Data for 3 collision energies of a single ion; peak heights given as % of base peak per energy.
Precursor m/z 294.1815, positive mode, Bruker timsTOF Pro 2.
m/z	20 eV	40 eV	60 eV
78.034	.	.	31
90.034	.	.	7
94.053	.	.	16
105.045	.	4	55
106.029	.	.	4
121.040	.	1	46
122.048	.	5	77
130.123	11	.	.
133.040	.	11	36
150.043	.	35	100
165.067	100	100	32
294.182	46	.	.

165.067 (C8H9N2O2+) rules the low-energy spectrum, and 150.043 (C7H6N2O2+) rules the high-energy one.
How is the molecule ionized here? [M+H]+. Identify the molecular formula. C15H23N3O3. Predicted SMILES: COc1ccc(NC(=O)N2CC(C)OC(C)(C)C2)c(C)n1.
